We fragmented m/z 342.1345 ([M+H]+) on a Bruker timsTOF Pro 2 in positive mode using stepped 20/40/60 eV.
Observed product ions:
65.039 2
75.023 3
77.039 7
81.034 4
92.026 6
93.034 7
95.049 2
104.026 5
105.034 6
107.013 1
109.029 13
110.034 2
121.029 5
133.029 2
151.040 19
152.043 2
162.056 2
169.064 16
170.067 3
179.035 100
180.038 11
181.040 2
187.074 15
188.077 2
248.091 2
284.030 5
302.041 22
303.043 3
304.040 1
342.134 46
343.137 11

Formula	C19H19NO5
Groups	carboxylic acid; amide; benzene ring; pyrrolidine
Smiles	O=C(O)COc1cccc(C(=O)N2CCC(Oc3ccccc3)C2)c1
